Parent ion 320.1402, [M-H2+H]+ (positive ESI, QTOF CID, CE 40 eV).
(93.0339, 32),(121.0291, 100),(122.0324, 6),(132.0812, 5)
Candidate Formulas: C19H19N3O2 (+2.6 ppm), C16H23ClF3N (+4.6 ppm), C11H23N5O4S (+4.7 ppm); 34 CHNOPSFCl formulas within 10 ppm
Formula: C19H19N3O2
Precursor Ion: C19H18N3O2+
Smiles: O=C(CCc1ccoc1)N1CC(n2cccn2)Cc2ccccc21
